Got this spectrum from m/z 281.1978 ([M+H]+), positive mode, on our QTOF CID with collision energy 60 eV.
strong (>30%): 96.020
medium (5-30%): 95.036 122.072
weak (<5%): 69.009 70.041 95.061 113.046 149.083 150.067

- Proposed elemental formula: C14H24N4O2
- Compound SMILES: CC1COC(C)(C)CN1C(=O)c1ncn(C(C)(C)C)n1
